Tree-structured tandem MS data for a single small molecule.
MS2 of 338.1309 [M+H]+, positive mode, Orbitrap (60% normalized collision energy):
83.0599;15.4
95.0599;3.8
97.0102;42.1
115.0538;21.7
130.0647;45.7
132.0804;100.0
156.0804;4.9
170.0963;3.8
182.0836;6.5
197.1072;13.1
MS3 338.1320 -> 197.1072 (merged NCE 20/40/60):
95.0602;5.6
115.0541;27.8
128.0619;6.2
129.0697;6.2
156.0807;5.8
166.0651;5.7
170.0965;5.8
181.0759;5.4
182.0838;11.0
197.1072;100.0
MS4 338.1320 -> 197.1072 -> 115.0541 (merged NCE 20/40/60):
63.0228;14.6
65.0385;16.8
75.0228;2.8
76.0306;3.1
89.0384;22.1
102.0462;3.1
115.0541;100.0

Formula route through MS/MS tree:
C19H20N3OS+ -(C6H7NOS)-> C13H13N2+ -(C4H6N2)-> C9H7+
1. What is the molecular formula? C19H19N3OS
2. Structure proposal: Cn1cc(C2CN(C(=O)Cc3cccs3)Cc3ccccc32)cn1
